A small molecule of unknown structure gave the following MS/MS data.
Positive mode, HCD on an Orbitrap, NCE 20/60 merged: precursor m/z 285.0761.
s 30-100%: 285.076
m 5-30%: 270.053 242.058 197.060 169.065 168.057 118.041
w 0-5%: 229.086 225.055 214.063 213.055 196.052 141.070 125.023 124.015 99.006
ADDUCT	[M+H]+
FRAGMENTS	270.053 C15H10O5+; 242.058 C14H10O4+; 118.041 C8H6O+
FORMULA	C16H12O5
RDBE	11
NAME	Glycitein
SMILES	COc1cc2c(=O)c(-c3ccc(O)cc3)coc2cc1O
MAIN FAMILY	Fabaceae
